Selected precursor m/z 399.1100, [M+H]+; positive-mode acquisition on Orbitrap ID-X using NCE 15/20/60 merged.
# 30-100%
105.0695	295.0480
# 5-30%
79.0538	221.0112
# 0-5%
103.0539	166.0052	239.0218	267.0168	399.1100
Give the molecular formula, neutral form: C21H19ClN2O4
SMILES: n1(-c2ccccc2Cl)nc(C(=O)OCC)c(OCc2ccc(C)cc2)cc1=O
